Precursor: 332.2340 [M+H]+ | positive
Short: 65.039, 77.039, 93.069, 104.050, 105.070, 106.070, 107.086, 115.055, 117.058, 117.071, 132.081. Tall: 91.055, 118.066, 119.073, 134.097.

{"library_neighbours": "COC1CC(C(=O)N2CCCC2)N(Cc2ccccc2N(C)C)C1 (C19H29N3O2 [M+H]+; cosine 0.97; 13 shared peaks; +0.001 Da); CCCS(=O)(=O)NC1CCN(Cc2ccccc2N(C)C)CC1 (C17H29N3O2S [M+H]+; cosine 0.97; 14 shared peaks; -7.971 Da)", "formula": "C19H29N3O2", "precursor_ion": "C19H30N3O2+", "fragments": "134.097 C9H12N+; 118.066 C8H8N+; 91.055 C7H7+", "groups": "amide; tertiary amine; aniline nitrogen; benzene ring; piperidine; morpholine", "smiles": "CN(C)c1ccccc1CN1CCCCC1C(=O)N1CCOCC1", "name": "N,N-dimethyl-2-{[2-(morpholine-4-carbonyl)piperidin-1-yl]methyl}aniline", "instrument": "Bruker timsTOF Pro 2", "collision_energy": "60 eV", "ccs": "178.8"}
